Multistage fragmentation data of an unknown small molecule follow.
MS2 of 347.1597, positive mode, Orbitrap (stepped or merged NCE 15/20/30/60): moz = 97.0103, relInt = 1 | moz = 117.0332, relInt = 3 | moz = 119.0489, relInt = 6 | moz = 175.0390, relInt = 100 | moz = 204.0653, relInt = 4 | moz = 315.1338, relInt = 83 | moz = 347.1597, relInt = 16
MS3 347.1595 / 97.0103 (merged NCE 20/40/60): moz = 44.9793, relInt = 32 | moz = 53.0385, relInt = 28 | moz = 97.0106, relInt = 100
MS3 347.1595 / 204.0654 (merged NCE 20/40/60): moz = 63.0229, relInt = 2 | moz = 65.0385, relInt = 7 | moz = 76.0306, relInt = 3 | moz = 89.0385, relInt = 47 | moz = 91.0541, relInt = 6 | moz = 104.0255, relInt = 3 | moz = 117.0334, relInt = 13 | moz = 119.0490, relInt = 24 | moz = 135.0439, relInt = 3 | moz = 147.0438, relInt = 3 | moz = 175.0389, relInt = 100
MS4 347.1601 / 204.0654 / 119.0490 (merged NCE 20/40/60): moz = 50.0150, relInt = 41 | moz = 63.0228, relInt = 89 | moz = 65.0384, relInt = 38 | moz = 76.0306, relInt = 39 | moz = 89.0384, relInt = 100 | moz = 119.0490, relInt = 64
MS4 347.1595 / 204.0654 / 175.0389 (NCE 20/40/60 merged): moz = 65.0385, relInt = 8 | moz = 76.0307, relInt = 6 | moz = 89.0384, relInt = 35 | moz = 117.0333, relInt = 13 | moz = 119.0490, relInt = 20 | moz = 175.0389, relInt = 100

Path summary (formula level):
C18H23N2O5+, minus C7H13NO2 gives C11H10NO3+, minus C3H3NO2 gives C8H7O+
C18H23N2O5+, minus C7H13NO2 gives C11H10NO3+, minus CH3N gives C10H7O3+
Name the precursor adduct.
[M+H]+
Give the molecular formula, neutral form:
C18H22N2O5
Structure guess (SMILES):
c1c(C(=O)NCC2CCN(C(=O)OC)CC2)oc2c(OC)cccc12
